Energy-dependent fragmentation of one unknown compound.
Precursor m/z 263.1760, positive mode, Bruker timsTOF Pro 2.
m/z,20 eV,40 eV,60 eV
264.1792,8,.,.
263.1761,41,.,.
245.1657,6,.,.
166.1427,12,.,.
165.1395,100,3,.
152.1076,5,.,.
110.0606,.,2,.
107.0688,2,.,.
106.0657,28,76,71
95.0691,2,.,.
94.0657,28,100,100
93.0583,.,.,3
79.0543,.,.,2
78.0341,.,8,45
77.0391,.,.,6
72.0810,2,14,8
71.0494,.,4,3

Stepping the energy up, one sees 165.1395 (C10H17N2+) lose its lead to 94.0657 (C6H8N+).
{"adduct": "[M+H]+", "formula": "C15H22N2O2", "smiles": "CCCN(CCc1ccccn1)C(=O)C1(O)CCC1"}
